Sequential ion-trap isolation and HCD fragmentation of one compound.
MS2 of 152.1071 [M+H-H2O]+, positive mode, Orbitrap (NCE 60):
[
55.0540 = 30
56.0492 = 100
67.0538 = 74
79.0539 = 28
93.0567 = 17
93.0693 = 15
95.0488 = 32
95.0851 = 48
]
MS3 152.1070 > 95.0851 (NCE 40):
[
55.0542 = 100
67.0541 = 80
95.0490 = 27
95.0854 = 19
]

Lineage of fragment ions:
C9H14NO+ -(C2H3NO)-> C7H11+
Formula	C9H15NO2
Smiles	O=C(O)C1C2CCCC1CNC2
